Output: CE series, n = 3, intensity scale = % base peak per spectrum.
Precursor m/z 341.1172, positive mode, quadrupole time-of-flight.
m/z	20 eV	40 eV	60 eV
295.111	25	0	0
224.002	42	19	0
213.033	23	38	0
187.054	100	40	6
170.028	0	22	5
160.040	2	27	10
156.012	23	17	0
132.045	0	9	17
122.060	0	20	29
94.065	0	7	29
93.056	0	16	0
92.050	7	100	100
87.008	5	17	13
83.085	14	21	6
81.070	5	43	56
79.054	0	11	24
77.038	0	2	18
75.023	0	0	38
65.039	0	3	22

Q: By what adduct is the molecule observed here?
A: [M+H]+
Q: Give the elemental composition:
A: C15H20N2O5S
Q: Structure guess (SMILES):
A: CNS(=O)(=O)c1cccc(NC(=O)C(C(=O)O)C2CCCC2)c1
Q: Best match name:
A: 2-cyclopentyl-2-{[3-(methylsulfamoyl)phenyl]carbamoyl}acetic acid
